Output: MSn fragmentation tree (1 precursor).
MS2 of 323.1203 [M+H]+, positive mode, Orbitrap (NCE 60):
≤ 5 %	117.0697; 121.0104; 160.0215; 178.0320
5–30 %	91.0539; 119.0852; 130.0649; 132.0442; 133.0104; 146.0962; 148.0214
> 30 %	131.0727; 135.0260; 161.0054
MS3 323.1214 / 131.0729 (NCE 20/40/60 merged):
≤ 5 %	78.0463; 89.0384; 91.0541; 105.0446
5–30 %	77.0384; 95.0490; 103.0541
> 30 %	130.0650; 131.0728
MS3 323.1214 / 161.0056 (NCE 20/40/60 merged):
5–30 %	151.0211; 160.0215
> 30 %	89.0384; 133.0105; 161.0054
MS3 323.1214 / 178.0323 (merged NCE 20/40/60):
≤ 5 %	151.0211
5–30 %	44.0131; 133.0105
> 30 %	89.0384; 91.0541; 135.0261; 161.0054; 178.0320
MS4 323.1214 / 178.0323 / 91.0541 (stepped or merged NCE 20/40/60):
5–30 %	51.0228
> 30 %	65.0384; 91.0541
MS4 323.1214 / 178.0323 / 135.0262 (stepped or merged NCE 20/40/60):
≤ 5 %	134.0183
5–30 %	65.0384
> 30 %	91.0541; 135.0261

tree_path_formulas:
C19H19N2OS+, minus C10H10NOS gives C9H9N+
C19H19N2OS+, minus C10H14N2 gives C9H5OS+
C19H19N2OS+, minus C10H11N gives C9H8NOS+, minus CHNO gives C8H7S+
formula	C19H18N2OS
smiles	Cc1cc(C)c(C=NNC(=O)c2csc3ccccc23)c(C)c1
